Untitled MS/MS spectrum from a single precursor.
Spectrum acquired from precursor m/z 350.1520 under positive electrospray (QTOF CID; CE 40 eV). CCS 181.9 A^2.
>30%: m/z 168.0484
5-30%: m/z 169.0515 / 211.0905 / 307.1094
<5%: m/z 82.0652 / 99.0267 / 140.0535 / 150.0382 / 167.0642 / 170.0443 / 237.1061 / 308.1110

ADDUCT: [M+H]+
FORMULA: C15H22F3N3OS
SMILES: CC(C)Cc1nc(C(=O)N2CCN(C(C)C(F)(F)F)CC2)cs1
